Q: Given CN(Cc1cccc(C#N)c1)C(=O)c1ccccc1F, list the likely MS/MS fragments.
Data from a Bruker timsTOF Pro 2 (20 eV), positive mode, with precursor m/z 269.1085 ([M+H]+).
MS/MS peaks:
**<5%** 238.0672
**5-30%** 136.0561 123.0246
**>30%** 269.1090 116.0501
CCS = 164.5
